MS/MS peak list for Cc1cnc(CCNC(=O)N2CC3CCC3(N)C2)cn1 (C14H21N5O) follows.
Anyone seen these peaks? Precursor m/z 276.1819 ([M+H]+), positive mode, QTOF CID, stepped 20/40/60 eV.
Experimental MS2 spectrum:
#M/Z	I	ion
77.039	12	C6H5+
79.055	18	C6H7+
96.081	30	C6H10N+
97.040	28	C4H5N2O+
113.108	100	C6H13N2+
121.076	79	C7H9N2+
164.083	87	C8H10N3O+
276.182	12	C14H22N5O+
Ion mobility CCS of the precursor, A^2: 168.7
